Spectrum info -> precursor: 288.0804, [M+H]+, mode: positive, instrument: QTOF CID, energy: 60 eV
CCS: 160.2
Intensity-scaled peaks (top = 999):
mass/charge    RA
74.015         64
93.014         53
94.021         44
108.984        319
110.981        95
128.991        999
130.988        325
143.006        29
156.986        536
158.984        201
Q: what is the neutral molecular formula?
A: C13H15ClFNO3
Q: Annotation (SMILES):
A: COC1CC(CO)N(C(=O)c2ccc(Cl)cc2F)C1
